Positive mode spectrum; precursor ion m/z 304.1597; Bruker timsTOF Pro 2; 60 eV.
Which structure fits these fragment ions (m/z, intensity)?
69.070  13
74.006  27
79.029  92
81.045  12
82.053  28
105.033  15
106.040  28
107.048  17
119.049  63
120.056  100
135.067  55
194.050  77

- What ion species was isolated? [M+H]+
- Formulas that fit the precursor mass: C11H24ClF2N3O2 (-0.3 ppm), C10H24F2N3O3P (+0.3 ppm), C15H21N5S (+2.2 ppm); 20 CHNOPSFCl formulas within 10 ppm
- Best-fit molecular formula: C15H21N5S
- Which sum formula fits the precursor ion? C15H22N5S+
- Detected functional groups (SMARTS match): thioether
- Structure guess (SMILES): Cn1c(SCC2CCCCCC2)nnc1-c1cnccn1
